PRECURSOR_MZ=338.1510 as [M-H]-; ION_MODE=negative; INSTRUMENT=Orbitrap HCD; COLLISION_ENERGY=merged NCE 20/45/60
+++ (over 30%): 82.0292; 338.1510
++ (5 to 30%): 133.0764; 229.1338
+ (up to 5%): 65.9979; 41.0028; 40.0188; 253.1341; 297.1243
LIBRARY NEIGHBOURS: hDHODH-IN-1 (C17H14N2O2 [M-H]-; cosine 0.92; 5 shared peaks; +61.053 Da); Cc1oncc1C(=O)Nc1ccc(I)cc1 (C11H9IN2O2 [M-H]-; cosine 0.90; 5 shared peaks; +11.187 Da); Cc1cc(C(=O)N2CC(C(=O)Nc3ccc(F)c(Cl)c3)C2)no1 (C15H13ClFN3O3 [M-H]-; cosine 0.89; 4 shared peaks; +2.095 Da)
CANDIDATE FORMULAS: C19H21N3O3 (0.0 ppm), C17H23F2N3S (+0.6 ppm), C14H22ClN7O (+2.5 ppm); 22 CHNOPSFCl formulas within 5 ppm
FORMULA: C19H21N3O3
RDBE: 11
GROUPS: amide; benzene ring
SMILES: Cc1oncc1C(=O)Nc1ccc2c(c1)N(C(=O)C1CCCC1)CC2
